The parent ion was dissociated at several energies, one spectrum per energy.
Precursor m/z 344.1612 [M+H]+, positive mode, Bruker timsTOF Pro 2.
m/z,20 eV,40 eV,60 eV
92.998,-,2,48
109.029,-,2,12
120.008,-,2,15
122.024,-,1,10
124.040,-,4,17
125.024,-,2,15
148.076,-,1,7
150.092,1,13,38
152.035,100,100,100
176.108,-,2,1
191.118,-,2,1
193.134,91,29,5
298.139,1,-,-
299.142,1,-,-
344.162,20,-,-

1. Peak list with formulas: 193.134 C11H17N2O+, 152.035 C7H6NO3+, 150.092 C9H12NO+, 124.040 C6H6NO2+, 120.008 C6H2NO2+, 109.029 C6H5O2+, 92.998 C5HO2+
2. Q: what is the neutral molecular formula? C18H21N3O4
3. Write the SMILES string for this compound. COc1cccc(N2CCN(C(=O)c3c[nH]c(=O)cc3OC)CC2)c1
